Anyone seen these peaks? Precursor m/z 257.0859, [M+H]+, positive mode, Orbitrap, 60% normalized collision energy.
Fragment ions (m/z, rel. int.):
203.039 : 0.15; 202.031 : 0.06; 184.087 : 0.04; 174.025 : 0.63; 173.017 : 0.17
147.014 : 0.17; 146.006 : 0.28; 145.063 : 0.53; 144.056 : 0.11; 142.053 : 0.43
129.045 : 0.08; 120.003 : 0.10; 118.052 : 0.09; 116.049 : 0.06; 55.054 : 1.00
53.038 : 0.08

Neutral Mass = 256.0783
Precursor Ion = C13H13N4S+
Formula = C13H12N4S
Class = Organoheterocyclic compounds > Indoles and derivatives > Indoles
Groups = thioether, benzene ring, indole
Smiles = C=C(C)CSc1nnc2c(n1)[nH]c1ccccc12
Name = Rbin-1
